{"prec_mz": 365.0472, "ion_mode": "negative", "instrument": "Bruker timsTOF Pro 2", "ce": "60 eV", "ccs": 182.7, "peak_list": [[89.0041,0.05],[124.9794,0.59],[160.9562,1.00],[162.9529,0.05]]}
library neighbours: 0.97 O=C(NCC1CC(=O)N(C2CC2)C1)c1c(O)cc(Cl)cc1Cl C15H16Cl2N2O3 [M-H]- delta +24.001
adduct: [M-H]-
formula: C17H16Cl2N2O3
groups: carboxylic acid; tertiary amine; benzene ring; pyridine; pyrrolidine; aryl chloride
smiles: O=C(O)c1cccnc1CN1CCC(Oc2ccc(Cl)c(Cl)c2)C1
